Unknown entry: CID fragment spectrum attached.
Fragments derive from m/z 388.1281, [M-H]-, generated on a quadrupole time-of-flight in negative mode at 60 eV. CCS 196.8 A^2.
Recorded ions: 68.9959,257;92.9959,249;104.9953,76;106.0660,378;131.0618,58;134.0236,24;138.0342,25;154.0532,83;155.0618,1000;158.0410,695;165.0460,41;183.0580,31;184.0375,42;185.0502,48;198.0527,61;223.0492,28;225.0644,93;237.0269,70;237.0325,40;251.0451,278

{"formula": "C20H18F3N3O2", "smiles": "CCOc1ccc(NC(=O)c2cnn(-c3ccccc3C)c2C(F)(F)F)cc1", "name": "N-(4-ethoxyphenyl)-1-(2-methylphenyl)-5-(trifluoromethyl)-1H-pyrazole-4-carboxamide"}
